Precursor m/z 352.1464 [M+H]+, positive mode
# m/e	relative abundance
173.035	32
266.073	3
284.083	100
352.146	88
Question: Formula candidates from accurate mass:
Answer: C14H23ClF5NO (+0.8 ppm), C8H21F3N7O3P (-1.2 ppm), C20H18FN3O2 (+2.3 ppm), C15H16F3N7 (-8.0 ppm), C9H24ClF2N7OS (-8.1 ppm); 69 CHNOPSFCl formulas within 10 ppm
Question: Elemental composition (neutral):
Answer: C20H18FN3O2
Question: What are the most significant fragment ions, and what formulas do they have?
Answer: 284.083 C15H11FN3O2+; 173.035 C9H5N2O2+
Question: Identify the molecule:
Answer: N-cyclopentyl-N-(4-fluorophenyl)-2-(pyridin-3-yl)-1,3-oxazole-4-carboxamide
Question: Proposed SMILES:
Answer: C1CCCC1N(C(=O)c1coc(-c2cccnc2)n1)c1ccc(F)cc1
Question: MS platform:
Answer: Bruker timsTOF Pro 2
Question: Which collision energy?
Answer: 20 eV
Question: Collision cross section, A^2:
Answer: 184.3
